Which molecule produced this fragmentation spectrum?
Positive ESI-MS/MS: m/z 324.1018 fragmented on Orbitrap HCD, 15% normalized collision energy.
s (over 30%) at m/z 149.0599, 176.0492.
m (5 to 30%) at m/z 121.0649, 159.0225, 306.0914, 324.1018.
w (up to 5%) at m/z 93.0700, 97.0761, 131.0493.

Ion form [M+H]+; neutral M computed as 324.1018 - 1.0073 = 323.0945.
Against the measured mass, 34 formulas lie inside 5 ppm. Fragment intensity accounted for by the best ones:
C12H11F2N7O2 +0.9 ppm, 100%
C14H17N3O4S +1.7 ppm, 100%
C9H12F3N7O3 -2.6 ppm, 100%
Equal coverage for C14H17N3O4S and C12H11F2N7O2 in the MS/MS; the formula we report is C14H17N3O4S (+1.7 ppm, RDBE 8).
Fragment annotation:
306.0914 C14H16N3O3S+, loss of water (H2O)
159.0225 C5H7N2O2S+, loss of C9H11NO2
149.0599 C9H9O2+, loss of C5H9N3O2S
121.0649 C8H9O+, loss of C6H9N3O3S
Suggested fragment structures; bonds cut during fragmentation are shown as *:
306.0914 *C(=O)Cc1ccccc1CNS(=O)(=O)c1c(C)cnn1C
159.0225 *S(=O)(=O)c1c(C)cnn1C
149.0599 *Cc1ccccc1CC(=O)O
121.0649 *C(=O)Cc1ccccc1*
Our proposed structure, Cc1cnn(C)c1S(=O)(=O)NCc1ccccc1CC(=O)O, matches the formula C14H17N3O4S.
